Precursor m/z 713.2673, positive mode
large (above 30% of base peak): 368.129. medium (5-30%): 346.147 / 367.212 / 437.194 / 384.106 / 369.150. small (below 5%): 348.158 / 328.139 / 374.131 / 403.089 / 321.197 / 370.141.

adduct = [2M+Na]+
formula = C19H23NO3S
rdbe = 9
instrument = Bruker timsTOF Pro 2
collision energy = 20 eV
ccs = 261.2
